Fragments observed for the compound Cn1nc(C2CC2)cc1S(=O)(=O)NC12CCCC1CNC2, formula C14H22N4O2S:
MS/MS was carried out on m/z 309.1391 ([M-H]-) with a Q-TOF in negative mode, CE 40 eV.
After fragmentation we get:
peaks <- data.frame(x = c(77.965, 121.065, 121.077, 122.048, 136.088, 185.039, 200.050, 202.135, 243.162, 266.096, 307.123, 309.139),
  int = c(0.03, 0.03, 0.11, 0.03, 0.12, 0.10, 0.54, 0.03, 0.06, 0.11, 0.05, 1.00),
  ann = c("NO2S-", NA, "C7H9N2-", NA, NA, "C7H9N2O2S-", "C7H10N3O2S-", NA, NA, "C12H16N3O2S-", NA, "C14H21N4O2S-"))
CCS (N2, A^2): 173.0
